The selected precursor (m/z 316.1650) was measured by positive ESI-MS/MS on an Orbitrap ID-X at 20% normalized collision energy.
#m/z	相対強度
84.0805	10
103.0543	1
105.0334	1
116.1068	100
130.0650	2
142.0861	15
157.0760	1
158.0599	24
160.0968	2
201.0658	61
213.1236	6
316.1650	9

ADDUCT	[M+H]+
FORMULA	C17H21N3O3
SMILES	COC1CCCN(C(=O)NCc2coc(-c3ccccc3)n2)C1
